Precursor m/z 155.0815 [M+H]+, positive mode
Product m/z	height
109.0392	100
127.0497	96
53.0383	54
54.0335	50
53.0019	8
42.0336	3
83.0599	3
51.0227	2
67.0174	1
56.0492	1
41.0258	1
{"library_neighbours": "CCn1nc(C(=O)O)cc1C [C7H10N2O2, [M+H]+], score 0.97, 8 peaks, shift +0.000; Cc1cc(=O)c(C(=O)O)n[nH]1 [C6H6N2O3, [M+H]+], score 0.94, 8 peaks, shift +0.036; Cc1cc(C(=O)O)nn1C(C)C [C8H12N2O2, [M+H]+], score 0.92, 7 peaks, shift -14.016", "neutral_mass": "154.0742", "candidate_formulas": "C7H10N2O2 (0.0 ppm)", "formula": "C7H10N2O2", "rdbe": "4", "smiles": "CCn1nc(C)cc1C(=O)O", "instrument": "Orbitrap ID-X", "collision_energy": "60% (normalized)"}
